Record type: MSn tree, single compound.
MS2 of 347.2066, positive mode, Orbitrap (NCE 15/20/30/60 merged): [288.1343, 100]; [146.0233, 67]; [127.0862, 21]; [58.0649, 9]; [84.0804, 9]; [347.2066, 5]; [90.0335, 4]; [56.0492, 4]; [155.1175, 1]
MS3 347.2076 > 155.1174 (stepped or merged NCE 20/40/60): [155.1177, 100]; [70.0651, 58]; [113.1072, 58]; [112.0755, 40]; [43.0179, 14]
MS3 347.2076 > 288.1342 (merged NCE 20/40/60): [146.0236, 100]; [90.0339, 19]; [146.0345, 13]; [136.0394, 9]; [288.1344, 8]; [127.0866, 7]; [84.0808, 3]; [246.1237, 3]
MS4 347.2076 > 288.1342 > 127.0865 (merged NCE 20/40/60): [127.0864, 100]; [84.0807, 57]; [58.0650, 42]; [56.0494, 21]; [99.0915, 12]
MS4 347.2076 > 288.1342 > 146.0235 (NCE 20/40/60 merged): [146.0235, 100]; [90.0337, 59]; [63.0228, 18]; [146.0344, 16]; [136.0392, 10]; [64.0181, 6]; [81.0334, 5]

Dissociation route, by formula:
C18H27N4O3+ -(C3H9N)-> C15H18N3O3+ -(C9H7NO2)-> C6H11N2O+
C18H27N4O3+ -(C3H9N)-> C15H18N3O3+ -(C7H14N2O)-> C8H4NO2+
Adduct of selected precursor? [M+H]+
Empirical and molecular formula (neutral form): C18H26N4O3
Structure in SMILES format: CC(=O)N1CCCN(C(=O)Nc2ccc(C(=O)NC(C)C)cc2)CC1
